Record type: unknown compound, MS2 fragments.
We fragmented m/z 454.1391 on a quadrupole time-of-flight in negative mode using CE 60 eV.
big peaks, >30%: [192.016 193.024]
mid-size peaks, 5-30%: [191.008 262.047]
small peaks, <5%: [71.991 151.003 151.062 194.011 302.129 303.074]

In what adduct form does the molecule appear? [M-H]-
Molecular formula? C19H26FN5O3S2
Enter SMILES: CCN(CC)S(=O)(=O)N1CCN(CC(=O)Nc2nc(-c3ccc(F)cc3)cs2)CC1
